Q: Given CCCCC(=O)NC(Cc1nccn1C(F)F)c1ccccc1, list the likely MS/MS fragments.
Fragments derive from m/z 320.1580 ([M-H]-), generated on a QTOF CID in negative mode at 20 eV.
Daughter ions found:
320.158 5
270.162 100
186.104 14
131.041 8
100.077 18
81.046 14
CCS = 175.5
